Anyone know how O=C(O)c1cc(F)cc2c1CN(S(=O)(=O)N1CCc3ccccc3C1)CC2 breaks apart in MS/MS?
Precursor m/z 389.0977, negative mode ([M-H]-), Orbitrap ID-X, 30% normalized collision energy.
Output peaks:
high [> 30 %]:
63.962 [O2S-]; 64.970 [HO2S-]; 165.035; 196.043 [C9H10NO2S-]; 214.034
mid [5–30 %]:
121.045 [C8H6F-]; 148.056 [C9H7FN-]; 150.072; 192.046; 194.062; 345.107 [C18H18FN2O2S-]
low [≤ 5 %]:
389.098 [C19H18FN2O4S-]
